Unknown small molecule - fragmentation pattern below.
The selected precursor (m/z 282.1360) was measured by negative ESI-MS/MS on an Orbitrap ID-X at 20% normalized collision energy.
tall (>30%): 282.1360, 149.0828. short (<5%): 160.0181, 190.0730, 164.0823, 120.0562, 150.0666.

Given [M-H]-, one obtains M = 282.1360 + 1.0073 = 283.1433 Da.
8 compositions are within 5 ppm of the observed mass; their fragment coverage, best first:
C15H17N5O -0.1 ppm, 94%
C12H18FN5O2 -4.2 ppm, 94%
C7H19ClFN9 -1.1 ppm, 10%
Fragment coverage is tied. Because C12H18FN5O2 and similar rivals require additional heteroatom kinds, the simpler C15H17N5O is chosen (-0.1 ppm; RDBE 10).
Fragments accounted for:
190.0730 C8H8N5O-, loss of C7H8
149.0828 C7H9N4-, loss of C8H7NO
Substructure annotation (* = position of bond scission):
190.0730 *C(=O)Nc1[nH]nc2c1c(CC)nn2C
149.0828 *c1[nH]nc2c1c(CC)nn2C
The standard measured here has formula C15H17N5O and structure CCc1nn(C)c2n[nH]c(NC(=O)c3ccc(C)cc3)c12.
